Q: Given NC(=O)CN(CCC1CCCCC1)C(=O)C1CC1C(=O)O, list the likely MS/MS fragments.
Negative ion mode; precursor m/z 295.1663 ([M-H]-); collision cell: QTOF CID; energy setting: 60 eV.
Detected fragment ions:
strong (>30%): 122.025
medium (5-30%): 67.019 84.045 92.050 108.045 123.033 124.039 136.040 137.047
weak (<5%): 81.035 122.097 234.149
